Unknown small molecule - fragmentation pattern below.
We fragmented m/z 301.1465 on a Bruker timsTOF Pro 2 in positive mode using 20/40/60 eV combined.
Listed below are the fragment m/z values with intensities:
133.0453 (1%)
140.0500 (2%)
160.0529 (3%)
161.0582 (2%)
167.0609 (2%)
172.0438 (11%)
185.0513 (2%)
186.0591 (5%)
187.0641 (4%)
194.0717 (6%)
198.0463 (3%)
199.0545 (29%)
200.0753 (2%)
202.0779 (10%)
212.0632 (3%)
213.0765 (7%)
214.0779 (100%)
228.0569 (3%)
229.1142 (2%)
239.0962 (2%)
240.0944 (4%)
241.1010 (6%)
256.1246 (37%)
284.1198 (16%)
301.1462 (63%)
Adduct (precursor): [M+H]+. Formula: C16H17FN4O. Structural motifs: amide; aniline nitrogen; nitrile; benzene ring; pyridine; aryl fluoride. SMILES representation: Cc1cc(F)cc2c(NCC(C)(C)C(N)=O)c(C#N)cnc12. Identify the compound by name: 3-[(3-cyano-6-fluoro-8-methylquinolin-4-yl)amino]-2,2-dimethylpropanamide.
